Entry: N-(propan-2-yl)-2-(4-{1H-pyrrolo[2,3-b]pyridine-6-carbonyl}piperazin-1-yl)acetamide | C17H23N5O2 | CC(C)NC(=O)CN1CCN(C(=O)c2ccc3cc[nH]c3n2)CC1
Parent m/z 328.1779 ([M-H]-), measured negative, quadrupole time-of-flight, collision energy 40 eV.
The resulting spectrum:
116.037;5.9 / 117.045;100.0 / 160.052;4.1 / 171.044;3.8 / 172.052;5.4 / 186.068;11.2 / 215.094;3.2 / 229.110;19.8 / 241.110;8.4 / 243.126;30.5 / 269.105;7.1 / 328.179;43.2
CCS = 187.8
